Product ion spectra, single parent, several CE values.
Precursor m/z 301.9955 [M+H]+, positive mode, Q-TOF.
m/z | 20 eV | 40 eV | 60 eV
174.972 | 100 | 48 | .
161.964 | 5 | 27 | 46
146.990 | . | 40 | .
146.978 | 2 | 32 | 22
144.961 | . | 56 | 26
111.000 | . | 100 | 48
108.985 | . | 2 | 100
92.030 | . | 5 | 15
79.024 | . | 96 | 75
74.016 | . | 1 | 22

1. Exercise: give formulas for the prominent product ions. 144.961 C6H3Cl2+, 111.000 C6H4Cl+, 92.030 C3H4F2N+, 79.024 C2H3F2N+
2. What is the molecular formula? C10H8Cl2F3NO2
3. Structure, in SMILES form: O=C(COc1ccc(Cl)cc1Cl)NCC(F)(F)F
